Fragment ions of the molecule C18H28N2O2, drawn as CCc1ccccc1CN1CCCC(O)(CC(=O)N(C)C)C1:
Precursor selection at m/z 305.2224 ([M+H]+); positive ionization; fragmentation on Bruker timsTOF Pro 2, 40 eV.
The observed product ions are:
mass: [91.055, 96.081, 103.055, 104.062, 117.071, 119.086, 123.068, 152.108, 214.160]
i: [18, 3, 3, 2, 15, 100, 2, 2, 7]
annotation: ["C7H7+", "C6H10N+", "C8H7+", "C8H8+", "C9H9+", "C9H11+", "C7H9NO+", "C9H14NO+", "C15H20N+"]
CCS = 174.2
